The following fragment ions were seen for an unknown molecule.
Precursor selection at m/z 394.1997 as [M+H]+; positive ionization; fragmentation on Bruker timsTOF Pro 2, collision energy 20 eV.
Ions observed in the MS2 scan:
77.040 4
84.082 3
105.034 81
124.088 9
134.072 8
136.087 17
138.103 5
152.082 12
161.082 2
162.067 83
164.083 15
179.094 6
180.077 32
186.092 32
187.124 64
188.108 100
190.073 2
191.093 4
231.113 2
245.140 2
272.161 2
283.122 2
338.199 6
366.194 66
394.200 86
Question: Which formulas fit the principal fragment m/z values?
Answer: 191.093 C9H11N4O+; 188.108 C12H14NO+; 187.124 C12H15N2+; 186.092 C12H12NO+; 179.094 C8H11N4O+; 164.083 C8H10N3O+; 162.067 C8H8N3O+; 105.034 C7H5O+
Question: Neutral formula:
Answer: C20H23N7O2
Question: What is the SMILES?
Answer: Cc1c(C(=O)NC2CCN(C(=O)c3ccccc3)CC2)nnn1-c1ccn(C)n1
